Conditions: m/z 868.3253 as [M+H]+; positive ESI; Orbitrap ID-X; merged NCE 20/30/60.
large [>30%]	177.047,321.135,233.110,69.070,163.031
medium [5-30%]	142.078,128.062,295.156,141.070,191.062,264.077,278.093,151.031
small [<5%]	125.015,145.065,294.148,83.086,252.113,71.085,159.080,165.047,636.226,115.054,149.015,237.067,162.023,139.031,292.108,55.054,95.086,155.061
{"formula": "C45H50ClN7O7S", "precursor_ion": "C45H51ClN7O7S+", "fragments": "233.110 C15H18Cl+; 125.015 C7H6Cl+; 83.086 C6H11+; 69.070 C5H9+", "class": "Organoheterocyclic compounds > Diazinanes > Piperazines", "smiles": "CC1(C)CCC(CN2CCN(c3ccc(C(=O)NS(=O)(=O)c4ccc(NCC5CCOCC5)c([N+](=O)[O-])c4)c(Oc4cnc5[nH]ccc5c4)c3)CC2)=C(c2ccc(Cl)cc2)C1", "name": "Venetoclax"}
